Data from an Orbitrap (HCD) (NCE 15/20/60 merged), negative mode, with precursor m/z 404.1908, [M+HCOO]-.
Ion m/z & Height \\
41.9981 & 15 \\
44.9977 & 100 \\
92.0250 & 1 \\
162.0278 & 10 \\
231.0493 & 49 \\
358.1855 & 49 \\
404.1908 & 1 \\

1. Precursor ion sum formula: C17H25F3N5O3-
2. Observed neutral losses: CH2O2 (formic acid from the adduct) to 358.1855
3. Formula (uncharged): C16H24F3N5O
4. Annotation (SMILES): C1CN(C(=O)NCCNc2nccc(C(F)(F)F)n2)CCCC1(C)C
